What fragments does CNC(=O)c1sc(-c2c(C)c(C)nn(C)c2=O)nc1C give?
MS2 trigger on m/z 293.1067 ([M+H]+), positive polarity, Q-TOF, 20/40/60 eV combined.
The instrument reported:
strong (>30%): 164.083 293.107
medium (5-30%): 207.059 234.070 236.085 262.065
weak (<5%): 70.995 135.056 136.022 138.038 164.017 165.055 179.064
